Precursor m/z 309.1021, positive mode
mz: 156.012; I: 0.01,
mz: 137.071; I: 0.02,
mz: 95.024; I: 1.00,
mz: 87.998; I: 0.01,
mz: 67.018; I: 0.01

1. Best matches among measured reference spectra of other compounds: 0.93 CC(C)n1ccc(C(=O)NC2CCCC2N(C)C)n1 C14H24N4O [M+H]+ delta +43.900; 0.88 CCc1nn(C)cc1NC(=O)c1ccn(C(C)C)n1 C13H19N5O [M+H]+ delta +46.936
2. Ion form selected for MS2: [M+H]+
3. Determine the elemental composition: C13H16N4O3S
4. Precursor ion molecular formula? C13H17N4O3S+
5. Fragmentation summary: 95.024 C4H3N2O+
6. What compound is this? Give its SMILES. Cc1nc(CNC(=O)c2ccn(C(C)C)n2)sc1C(=O)O
7. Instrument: Bruker timsTOF Pro 2
8. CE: 60 eV
9. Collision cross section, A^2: 175.4
